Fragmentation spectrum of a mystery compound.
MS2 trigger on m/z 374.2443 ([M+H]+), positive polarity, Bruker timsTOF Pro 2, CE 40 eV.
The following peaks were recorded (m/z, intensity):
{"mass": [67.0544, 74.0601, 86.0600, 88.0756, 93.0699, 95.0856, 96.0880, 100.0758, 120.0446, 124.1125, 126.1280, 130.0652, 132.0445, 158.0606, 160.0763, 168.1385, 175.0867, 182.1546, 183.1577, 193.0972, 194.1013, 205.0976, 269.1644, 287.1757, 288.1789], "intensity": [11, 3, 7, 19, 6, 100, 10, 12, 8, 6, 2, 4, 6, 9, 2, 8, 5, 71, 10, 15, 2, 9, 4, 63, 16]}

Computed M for [M+H]+: 374.2443 - 1.0073 = 373.2370
10 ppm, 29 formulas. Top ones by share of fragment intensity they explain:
C14H31N9OS -0.5 ppm, 83%
C21H31N3O3 +1.3 ppm, 91%
C15H32N7O2P +4.1 ppm, 82%
C14H28FN9O2 +5.4 ppm, 82%
C17H27N9O +8.5 ppm, 85%
On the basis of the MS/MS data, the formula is C21H31N3O3 (+1.3 ppm; 8 rings and double bonds).
Product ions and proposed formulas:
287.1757 C17H23N2O2+, loss of morpholine (C4H9NO)
205.0976 C11H13N2O2+, loss of C10H19NO
193.0972 C10H13N2O2+, loss of C11H19NO
182.1546 C11H20NO+, loss of C10H12N2O2
158.0606 C10H8NO+, loss of C11H24N2O2
100.0758 C5H10NO+, loss of C16H22N2O2; methylene-morpholinium
95.0856 C7H11+, loss of C14H21N3O3
88.0756 C4H10NO+, loss of C17H22N2O2
67.0544 C5H7+, loss of C16H25N3O3
Q: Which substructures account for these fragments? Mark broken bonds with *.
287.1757 *C1(CNCC(O)COc2ccc(C#N)cc2)CCCCC1
205.0976 *CNCC(O)COc1ccc(C#N)cc1
193.0972 *NCC(O)COc1ccc(C#N)cc1
182.1546 *CC1(N2CCOCC2)CCCCC1
Assigned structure N#Cc1ccc(OCC(O)CNCC2(N3CCOCC3)CCCCC2)cc1; molecular formula C21H31N3O3.
